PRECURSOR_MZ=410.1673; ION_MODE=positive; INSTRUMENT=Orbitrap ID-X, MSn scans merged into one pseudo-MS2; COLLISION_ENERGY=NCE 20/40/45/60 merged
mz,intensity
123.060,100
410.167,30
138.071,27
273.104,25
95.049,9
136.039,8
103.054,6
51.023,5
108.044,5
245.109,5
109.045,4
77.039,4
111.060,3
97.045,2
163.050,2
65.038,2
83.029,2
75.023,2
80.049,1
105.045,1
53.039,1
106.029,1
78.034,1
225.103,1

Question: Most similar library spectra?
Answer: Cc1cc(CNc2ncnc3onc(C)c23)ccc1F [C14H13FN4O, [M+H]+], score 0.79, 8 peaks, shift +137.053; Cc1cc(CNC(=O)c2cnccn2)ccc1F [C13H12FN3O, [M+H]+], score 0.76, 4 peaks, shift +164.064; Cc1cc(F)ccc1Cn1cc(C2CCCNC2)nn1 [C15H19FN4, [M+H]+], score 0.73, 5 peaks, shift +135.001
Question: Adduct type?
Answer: [M+H]+
Question: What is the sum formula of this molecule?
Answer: C23H21F2N3O2
Question: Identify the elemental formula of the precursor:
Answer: C23H22F2N3O2+
Question: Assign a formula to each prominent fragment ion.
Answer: 273.104 C15H14FN2O2+, 138.071 C8H9FN+, 136.039 C7H6NO2+, 123.060 C8H8F+, 103.054 C8H7+
Question: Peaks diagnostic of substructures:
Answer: 109.045 = fluorobenzyl; 77.039 = phenyl
Question: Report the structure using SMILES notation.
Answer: c1cc(CNC(=O)c2cncc(C(=O)NCc3ccc(F)c(C)c3)c2)cc(C)c1F
